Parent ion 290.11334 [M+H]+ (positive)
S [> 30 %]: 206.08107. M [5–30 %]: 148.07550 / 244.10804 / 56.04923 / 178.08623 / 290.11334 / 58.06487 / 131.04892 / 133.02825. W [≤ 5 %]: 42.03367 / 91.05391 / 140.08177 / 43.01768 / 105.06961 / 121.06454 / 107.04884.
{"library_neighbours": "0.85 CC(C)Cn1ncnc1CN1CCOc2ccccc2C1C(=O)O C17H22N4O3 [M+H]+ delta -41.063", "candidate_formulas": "C14H15N3O4 (-0.7 ppm), C9H16ClN7O2 (+2.3 ppm), C8H16N7O3P (+2.9 ppm), C9H18F3N3O2S (-3.9 ppm), C15H16FN3S (+4.0 ppm); 14 CHNOPSFCl formulas within 5 ppm", "formula": "C14H15N3O4", "fragments": "244.10804 C13H14N3O2+; 206.08107 C11H12NO3+; 148.07550 C9H10NO+", "diagnostic_ions": "91.05391 = benzyl/tropylium", "smiles": "c1cccc2c1C(C(=O)O)N(Cc1noc(C)n1)CCO2", "instrument": "Orbitrap ID-X", "collision_energy": "stepped or merged NCE 15/20/60"}
